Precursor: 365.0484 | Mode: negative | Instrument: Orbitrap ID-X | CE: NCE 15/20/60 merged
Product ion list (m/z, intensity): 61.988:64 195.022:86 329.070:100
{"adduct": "[M+Cl]-", "fragments": "329.070 C15H13N4O3S-", "neutral_losses": "ClH (hydrogen chloride) to 329.070", "formula": "C15H14N4O3S", "groups": "amide, pyridine, thiophene, pyrimidine", "smiles": "Cn1c(=O)c2cc(C(=O)NCc3cccnc3)sc2n(C)c1=O", "name": "1,3-dimethyl-2,4-dioxo-N-(pyridin-3-ylmethyl)-1,2,3,4-tetrahydrothieno[2,3-d]pyrimidine-6-carboxamide"}
